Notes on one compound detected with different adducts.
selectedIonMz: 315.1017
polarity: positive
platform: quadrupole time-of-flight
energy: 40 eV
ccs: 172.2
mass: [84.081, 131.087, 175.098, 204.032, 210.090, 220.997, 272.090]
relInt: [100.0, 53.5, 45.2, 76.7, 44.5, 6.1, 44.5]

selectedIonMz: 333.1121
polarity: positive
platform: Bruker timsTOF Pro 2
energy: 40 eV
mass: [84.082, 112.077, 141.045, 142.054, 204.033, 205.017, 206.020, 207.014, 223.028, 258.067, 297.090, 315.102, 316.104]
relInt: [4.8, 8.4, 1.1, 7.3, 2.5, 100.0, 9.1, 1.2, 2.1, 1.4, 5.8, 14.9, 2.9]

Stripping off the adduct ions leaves 332.1050 from 315.1017 as [M+H-H2O]+, 332.1048 from 333.1121 as [M+H]+.
Best-fit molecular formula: C16H17ClN4O2. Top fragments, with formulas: from the [M+H-H2O]+ precursor, 204.032 C10H7ClN3+, 175.098 C9H11N4+, 84.081 C5H10N+. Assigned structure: O=C1CCCC(CNC(=O)c2ccn(-c3ccccc3Cl)n2)N1.
